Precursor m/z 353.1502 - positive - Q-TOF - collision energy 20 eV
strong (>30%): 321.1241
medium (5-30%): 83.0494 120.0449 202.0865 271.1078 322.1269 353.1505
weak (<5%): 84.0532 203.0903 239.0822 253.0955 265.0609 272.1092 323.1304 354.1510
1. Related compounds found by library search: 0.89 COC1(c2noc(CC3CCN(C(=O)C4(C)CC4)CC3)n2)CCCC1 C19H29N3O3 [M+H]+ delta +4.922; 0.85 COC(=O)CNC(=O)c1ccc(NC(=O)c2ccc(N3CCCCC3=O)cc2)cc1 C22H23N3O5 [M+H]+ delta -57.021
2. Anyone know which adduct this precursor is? [M+H]+
3. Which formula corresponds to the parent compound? C20H20N2O4
4. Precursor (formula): C20H21N2O4+
5. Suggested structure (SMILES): COC(=O)c1cccc(NC(=O)c2cccc(NC(=O)C3CC3C)c2)c1
6. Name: methyl 3-[3-(2-methylcyclopropaneamido)benzamido]benzoate
